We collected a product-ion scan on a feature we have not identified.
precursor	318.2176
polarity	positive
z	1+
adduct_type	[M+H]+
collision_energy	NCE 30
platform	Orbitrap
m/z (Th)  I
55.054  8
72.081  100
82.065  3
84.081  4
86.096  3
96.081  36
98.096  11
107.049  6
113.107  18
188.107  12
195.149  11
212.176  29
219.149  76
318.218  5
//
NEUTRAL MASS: 317.2103
DIAGNOSTIC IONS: 84.081 = tetrahydropyridinium (piperidine type); 72.081 = valine immonium
FORMULA: C18H27N3O2
RDBE: 7
GROUPS: amide; primary amine; secondary amine; benzene ring; piperidine
SMILES: CC(C)C(N)C(=O)N1CCC2(CC1)CNCc1ccccc1O2
